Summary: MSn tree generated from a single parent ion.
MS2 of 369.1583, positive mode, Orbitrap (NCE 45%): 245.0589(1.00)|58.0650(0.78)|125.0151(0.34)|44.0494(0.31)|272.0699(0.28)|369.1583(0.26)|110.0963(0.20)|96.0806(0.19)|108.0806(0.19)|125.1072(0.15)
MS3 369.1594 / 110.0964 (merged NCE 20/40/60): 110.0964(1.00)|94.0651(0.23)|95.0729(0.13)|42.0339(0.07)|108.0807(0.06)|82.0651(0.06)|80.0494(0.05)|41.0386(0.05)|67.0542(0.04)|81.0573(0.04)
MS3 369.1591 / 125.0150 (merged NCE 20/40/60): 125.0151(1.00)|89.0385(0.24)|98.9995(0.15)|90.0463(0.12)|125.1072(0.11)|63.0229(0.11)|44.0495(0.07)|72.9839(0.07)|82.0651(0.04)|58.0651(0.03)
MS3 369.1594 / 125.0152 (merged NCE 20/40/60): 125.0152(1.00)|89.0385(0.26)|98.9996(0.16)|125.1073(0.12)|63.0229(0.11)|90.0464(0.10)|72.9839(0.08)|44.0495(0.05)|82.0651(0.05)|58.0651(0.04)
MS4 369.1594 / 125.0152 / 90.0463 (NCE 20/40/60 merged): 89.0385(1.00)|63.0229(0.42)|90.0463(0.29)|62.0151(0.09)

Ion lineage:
C19H22ClN6+, minus C12H10ClN5 gives C7H12N+
C19H22ClN6+, minus C12H16N6 gives C7H6Cl+, minus Cl gives C7H6+
1. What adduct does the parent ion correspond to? [M+H]+
2. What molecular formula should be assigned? C19H21ClN6
3. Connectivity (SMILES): CN1CC2CN(c3ncnc4c3cnn4Cc3cccc(Cl)c3)CC2C1
